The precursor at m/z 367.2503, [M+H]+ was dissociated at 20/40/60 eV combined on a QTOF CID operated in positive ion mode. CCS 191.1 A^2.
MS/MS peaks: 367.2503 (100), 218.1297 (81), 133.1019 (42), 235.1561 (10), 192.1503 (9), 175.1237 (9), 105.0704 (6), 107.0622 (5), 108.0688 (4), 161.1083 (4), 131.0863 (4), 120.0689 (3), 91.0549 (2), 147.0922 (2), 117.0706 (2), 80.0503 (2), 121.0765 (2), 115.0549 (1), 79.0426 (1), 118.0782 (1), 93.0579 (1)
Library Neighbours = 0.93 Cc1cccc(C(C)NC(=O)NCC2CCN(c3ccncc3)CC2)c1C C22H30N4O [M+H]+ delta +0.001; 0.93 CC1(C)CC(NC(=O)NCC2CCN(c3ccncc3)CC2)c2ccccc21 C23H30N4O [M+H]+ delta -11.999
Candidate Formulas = C22H30N4O (+2.9 ppm), C17H36FN2O3P (-4.7 ppm), C19H40ClO2P (-6.6 ppm), C15H35N4O4P (+9.4 ppm); 26 CHNOPSFCl formulas within 10 ppm
Formula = C22H30N4O
Smiles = Cc1ccc(C(C)NC(=O)NCC2CCN(c3ccncc3)CC2)c(C)c1
